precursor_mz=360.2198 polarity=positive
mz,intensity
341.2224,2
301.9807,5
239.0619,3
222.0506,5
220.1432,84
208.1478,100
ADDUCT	[M+H]+
FORMULA	C19H26FN5O
FRAGMENTS	220.1432 C12H18N3O+
GROUPS	lactam, secondary amine, pyridine, pyrazole, aryl fluoride
SMILES	CCN1C(=O)CCC(CNC(C)c2cncc(F)c2)C1c1cnn(C)c1
INSTRUMENT	Bruker timsTOF Pro 2
COLLISION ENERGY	20 eV
CCS	207.9
